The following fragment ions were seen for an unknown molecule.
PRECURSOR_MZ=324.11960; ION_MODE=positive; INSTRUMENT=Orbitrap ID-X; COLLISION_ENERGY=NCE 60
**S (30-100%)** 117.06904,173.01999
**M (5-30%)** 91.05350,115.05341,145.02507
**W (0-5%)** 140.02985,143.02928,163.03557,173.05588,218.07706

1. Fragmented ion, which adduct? [M+H]+
2. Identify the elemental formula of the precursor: C17H17F3NO2+
3. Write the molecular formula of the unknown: C17H16F3NO2
4. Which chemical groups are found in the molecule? amide; alcohol; benzene ring; trifluoromethyl
5. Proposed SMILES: O=C(NCC(O)Cc1ccccc1)c1cccc(C(F)(F)F)c1
6. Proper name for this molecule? N-(2-hydroxy-3-phenylpropyl)-3-(trifluoromethyl)benzamide
